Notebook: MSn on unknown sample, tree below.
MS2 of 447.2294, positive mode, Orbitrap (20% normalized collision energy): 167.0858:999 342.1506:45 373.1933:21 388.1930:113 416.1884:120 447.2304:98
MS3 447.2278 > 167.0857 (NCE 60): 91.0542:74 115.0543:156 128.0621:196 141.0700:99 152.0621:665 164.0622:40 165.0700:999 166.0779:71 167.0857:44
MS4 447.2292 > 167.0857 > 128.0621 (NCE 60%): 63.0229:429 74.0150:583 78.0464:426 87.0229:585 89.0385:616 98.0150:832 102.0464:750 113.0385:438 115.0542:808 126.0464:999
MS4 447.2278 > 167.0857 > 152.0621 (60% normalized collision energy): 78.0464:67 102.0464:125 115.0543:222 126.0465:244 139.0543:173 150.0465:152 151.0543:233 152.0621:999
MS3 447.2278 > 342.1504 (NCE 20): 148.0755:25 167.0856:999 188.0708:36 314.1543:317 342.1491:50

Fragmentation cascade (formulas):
C27H31N2O4+ -(C14H20N2O4)-> C13H11+ -(C3H3)-> C10H8+
C27H31N2O4+ -(C14H20N2O4)-> C13H11+ -(CH3)-> C12H8+
C27H31N2O4+ -(C4H11NO2)-> C23H20NO2+
How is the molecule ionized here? [M+H]+. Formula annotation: C27H30N2O4. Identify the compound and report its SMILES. C1CC=C2N(Cc3ccc(-c4ccccc4)cc3)C(=O)C(CC(=O)NC)C2(C(=O)OCC)C1. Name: Fumarate hydratase-IN-1.
